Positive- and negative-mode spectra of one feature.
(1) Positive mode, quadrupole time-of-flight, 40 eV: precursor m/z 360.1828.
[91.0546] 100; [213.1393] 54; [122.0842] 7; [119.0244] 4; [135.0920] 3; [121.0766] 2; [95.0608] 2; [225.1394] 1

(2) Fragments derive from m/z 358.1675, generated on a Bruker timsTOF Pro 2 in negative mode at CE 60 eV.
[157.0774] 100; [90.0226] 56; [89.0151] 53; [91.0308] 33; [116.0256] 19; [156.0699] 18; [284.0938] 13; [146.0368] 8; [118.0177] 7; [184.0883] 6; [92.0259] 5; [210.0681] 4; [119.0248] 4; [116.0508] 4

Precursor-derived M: 359.1755 from 360.1828 as [M+H]+; 359.1748 from 358.1675 as [M-H]-.
- Elemental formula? C21H21N5O
- Exercise: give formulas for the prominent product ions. from the [M+H]+ precursor, 213.1393 C14H17N2+, 122.0842 C7H10N2+, 119.0244 C6H3N2O+, 91.0546 C7H7+
- Predicted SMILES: CC1(C)CN(C(=O)c2ccc(C#N)[nH]2)C1c1nccn1Cc1ccccc1
